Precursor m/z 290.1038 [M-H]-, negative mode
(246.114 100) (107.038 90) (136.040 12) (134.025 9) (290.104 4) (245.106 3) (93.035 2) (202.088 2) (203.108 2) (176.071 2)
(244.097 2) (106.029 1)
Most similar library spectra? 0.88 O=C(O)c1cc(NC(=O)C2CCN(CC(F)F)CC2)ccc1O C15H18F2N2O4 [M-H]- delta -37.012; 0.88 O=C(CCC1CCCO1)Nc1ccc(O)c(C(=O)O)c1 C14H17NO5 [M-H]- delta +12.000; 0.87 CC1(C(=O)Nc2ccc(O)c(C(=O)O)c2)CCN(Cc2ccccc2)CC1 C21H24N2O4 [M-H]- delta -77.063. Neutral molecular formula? C15H17NO5. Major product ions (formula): 246.114 C14H16NO3-, 136.040 C7H6NO2-, 107.038 C6H5NO-. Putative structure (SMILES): CC1(C(=O)Nc2ccc(O)c(C(=O)O)c2)CC2CCC1O2. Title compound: 2-hydroxy-5-{2-methyl-7-oxabicyclo[2.2.1]heptane-2-amido}benzoic acid. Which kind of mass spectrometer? Bruker timsTOF Pro 2. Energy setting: 40 eV. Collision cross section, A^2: 171.3.
